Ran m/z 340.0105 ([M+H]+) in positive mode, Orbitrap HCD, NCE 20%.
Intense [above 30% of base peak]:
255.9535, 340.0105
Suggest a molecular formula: C13H14BrN3OS. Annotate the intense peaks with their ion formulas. 255.9535 C8H7BrN3S+. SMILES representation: c1(Br)ccc(-c2nsc(NC(=O)CC(C)C)n2)cc1.
